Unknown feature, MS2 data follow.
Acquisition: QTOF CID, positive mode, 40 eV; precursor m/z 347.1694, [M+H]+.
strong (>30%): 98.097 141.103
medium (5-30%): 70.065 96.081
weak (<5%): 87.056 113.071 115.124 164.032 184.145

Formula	C15H21F3N4O2
Smiles	c1nc(OCCNC(=O)NC2CCN(C)CC2)ccc1C(F)(F)F
